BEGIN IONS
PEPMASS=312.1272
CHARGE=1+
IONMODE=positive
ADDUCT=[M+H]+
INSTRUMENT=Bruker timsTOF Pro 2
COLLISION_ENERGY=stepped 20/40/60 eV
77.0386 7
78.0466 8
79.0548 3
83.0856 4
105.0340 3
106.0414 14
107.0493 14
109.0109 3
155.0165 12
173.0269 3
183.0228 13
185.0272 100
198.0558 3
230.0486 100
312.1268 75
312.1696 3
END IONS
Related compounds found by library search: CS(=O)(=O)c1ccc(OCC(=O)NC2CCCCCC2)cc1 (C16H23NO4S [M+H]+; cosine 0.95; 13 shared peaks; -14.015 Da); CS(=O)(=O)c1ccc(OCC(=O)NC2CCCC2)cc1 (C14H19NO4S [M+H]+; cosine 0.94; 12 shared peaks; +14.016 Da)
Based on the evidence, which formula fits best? C15H21NO4S
Major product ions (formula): 230.0486 C9H12NO4S+; 185.0272 C8H9O3S+; 155.0165 C7H7O2S+; 107.0493 C7H7O+; 106.0414 C7H6O+; 83.0856 C6H11+; 78.0466 C6H6+; 77.0386 C6H5+
Mass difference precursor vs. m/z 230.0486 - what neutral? C6H10
Identify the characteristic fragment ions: 77.0386 = phenyl
What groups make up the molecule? amide, sulfone, benzene ring
Identify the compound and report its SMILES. CS(=O)(=O)c1ccc(OCC(=O)NC2CCCCC2)cc1
What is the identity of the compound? N-cyclohexyl-2-(4-methanesulfonylphenoxy)acetamide
